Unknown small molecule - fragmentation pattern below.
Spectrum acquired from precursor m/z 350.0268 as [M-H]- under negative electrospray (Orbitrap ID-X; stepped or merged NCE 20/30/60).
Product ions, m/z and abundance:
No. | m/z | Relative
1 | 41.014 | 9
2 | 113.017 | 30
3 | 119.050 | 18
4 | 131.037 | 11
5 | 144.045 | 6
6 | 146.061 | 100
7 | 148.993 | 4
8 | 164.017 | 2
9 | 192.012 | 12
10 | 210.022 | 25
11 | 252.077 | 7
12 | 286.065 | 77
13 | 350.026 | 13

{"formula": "C14H13N3O4S2", "smiles": "Cc1cnc(NC(=O)C2=C(O)c3ccccc3S(=O)(=O)N2C)s1", "name": "meloxicam"}
